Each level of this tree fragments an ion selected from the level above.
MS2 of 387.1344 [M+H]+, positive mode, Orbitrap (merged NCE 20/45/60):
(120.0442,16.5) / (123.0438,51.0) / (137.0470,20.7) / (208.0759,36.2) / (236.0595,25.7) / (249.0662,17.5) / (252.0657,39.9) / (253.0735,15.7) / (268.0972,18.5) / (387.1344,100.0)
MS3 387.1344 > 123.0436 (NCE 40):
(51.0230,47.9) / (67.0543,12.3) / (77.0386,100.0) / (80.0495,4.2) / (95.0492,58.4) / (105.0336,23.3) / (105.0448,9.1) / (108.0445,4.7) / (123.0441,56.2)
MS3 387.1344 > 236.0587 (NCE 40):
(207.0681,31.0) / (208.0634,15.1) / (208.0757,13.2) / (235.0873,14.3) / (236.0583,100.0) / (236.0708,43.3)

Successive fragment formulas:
C23H19N2O4+ -(C9H11O2)-> C14H8N2O2+
Q: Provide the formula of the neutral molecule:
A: C23H18N2O4
Q: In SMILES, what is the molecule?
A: COc1ccccc1-n1c(C=Cc2ccc(O)c(O)c2)nc2ccccc2c1=O
